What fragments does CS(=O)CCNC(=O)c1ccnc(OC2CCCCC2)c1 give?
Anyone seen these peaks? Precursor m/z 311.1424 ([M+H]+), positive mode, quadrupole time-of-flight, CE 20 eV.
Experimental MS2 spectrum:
big peaks (over 30%) | 165.0663 229.0644
mid-size peaks (5 to 30%) | 211.0542 231.0606
small peaks (up to 5%) | 163.0520
CCS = 175.3
